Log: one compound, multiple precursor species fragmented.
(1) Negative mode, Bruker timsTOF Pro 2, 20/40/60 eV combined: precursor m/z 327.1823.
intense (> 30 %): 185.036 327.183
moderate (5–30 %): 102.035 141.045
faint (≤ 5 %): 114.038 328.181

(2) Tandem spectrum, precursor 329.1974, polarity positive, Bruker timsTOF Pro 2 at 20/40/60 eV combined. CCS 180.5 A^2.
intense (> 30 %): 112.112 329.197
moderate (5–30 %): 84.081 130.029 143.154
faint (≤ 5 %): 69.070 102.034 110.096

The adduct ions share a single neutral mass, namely 328.1896 from 327.1823 as [M-H]-; 328.1901 from 329.1974 as [M+H]+.
Q: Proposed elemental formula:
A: C18H24N4O2
Q: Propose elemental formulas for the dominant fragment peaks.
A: from the [M-H]- precursor, 185.036 C10H5N2O2-; 141.045 C9H5N2-; 102.035 C7H4N-
Q: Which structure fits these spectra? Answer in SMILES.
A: CCN1CCC(N(C)C(=O)CNC(=O)c2ccc(C#N)cc2)CC1
